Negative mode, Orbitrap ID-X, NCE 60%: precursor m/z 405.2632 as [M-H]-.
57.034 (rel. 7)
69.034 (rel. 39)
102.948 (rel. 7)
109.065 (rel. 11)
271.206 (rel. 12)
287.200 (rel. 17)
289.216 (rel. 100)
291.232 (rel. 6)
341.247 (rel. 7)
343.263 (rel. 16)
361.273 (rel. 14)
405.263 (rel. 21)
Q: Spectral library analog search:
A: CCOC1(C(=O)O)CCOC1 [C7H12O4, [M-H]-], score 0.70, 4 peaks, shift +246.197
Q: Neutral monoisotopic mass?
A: 406.2719
Q: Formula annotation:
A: C24H38O5
Q: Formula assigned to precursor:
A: C24H37O5-
Q: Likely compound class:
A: Steroids and steroid derivatives / Bile acids, alcohols and derivatives
Q: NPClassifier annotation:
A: Terpenoids > Steroids > Cholane steroids
Q: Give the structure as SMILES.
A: CC(CCC(=O)O)C1CCC2C3C(O)CC4CC(=O)CCC4(C)C3CC(O)C12C
Q: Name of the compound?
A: 7 alpha,12alpha-Dihydroxy-3-ketocholanic acid
